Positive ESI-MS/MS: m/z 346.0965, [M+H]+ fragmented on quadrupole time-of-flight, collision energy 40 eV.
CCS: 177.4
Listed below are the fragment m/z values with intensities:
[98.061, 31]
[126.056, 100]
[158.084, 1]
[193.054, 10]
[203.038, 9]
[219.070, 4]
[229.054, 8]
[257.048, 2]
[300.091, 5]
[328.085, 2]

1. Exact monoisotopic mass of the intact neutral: 345.0880
2. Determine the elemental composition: C17H16ClN3O3
3. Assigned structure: c1ccc(NC(=O)C(C)N2C(=O)CCC2=O)c2ncc(C)c(Cl)c12
